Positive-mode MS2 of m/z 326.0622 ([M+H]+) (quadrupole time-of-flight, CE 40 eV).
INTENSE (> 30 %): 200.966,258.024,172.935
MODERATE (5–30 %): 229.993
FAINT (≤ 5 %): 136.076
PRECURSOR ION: C12H17BrN5O+
FORMULA: C12H16BrN5O
SMILES: CCn1cc(Br)c(C(=O)N(C)CCn2cccn2)n1
